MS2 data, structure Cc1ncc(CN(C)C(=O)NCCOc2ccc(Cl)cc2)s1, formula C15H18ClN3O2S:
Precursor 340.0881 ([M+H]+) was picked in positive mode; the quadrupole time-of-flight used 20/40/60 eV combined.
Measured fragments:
small [up to 5%]: 70.995, 143.064 [C6H11N2S+], 212.086 [C9H14N3OS+]
medium [5 to 30%]: 100.022 [C4H6NS+], 102.037, 141.048 [C6H9N2S+]
large [over 30%]: 112.022 [C5H6NS+], 340.088 [C15H19ClN3O2S+]
CCS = 167.9
